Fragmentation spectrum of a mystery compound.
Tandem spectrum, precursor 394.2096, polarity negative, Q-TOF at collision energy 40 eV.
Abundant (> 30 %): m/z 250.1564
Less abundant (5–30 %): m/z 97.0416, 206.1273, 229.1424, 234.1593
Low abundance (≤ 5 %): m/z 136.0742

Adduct [M+HCOO]- -> M = 394.2096 - 44.9982 = 349.2114 Da
17 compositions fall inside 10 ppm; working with C17H27N5O3 (0.0 ppm; RDBE 7).
The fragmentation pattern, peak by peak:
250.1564 C13H20N3O2-, loss of C5H8N2O3
234.1593 C13H20N3O-, loss of C5H8N2O4
97.0416 C4H5N2O-, loss of C14H23N3O4
Verdict: C(=O)(Cc1nonc1C)NC1CCN(C2CCNC2=O)CC(C)(C)C1 (formula C17H27N5O3).
